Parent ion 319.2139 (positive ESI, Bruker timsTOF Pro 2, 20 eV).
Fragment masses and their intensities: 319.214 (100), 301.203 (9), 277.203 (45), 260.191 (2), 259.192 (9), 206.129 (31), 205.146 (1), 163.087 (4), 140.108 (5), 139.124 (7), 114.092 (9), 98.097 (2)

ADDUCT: [M+H]+
FORMULA: C17H26N4O2
SMILES: CC(=O)N1CCN(C(=O)c2cnc(C(C)(C)C)nc2)C(C)(C)C1
